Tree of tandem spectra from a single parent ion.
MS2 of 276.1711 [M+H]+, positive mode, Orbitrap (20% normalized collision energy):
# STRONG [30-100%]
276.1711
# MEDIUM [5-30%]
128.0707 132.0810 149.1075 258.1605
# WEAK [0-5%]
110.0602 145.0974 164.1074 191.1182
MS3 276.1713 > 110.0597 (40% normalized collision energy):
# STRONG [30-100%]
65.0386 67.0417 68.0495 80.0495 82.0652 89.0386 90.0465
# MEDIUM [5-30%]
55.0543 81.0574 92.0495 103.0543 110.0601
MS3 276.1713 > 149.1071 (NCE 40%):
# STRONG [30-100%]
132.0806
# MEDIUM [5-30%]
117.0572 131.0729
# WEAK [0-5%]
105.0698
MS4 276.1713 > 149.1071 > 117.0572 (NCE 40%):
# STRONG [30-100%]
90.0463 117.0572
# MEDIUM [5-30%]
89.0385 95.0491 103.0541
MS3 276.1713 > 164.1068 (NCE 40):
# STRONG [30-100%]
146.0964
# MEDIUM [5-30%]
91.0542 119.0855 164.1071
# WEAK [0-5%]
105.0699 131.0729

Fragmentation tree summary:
C15H22N3O2+ -(C9H14N2O)-> C6H8NO+
C15H22N3O2+ -(C6H9NO2)-> C9H13N2+ -(CH6N)-> C8H7N+
Q: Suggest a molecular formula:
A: C15H21N3O2
Q: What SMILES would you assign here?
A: O=C(CC1CNCC1O)NCc1cncc2c1CCC2
